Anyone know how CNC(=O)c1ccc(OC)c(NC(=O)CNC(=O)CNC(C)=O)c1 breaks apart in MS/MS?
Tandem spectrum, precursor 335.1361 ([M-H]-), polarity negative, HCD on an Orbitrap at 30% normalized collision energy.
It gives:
41.998 , 7 "CNO-"; 58.029 , 17 "C2H4NO-"; 72.009 , 3; 84.009 , 3 "C3H2NO2-"; 96.009 , 6 "C4H2NO2-"; 98.024 , 9 "C4H4NO2-"; 111.056 , 17 "C5H7N2O-"; 113.035 , 21 "C4H5N2O2-"; 114.019 , 10; 155.046 , 41 "C6H7N2O3-"; 164.058 , 16 "C8H8N2O2-"; 165.066 , 4 "C8H9N2O2-"; 175.051 , 5 "C9H7N2O2-"; 177.066 , 4 "C9H9N2O2-"; 179.082 , 5 "C9H11N2O2-"; 191.046 , 20 "C9H7N2O3-"; 204.077 , 45 "C10H10N3O2-"; 236.103 , 100 "C11H14N3O3-"; 261.099 , 4 "C12H13N4O3-"; 293.125 , 7 "C13H17N4O4-"
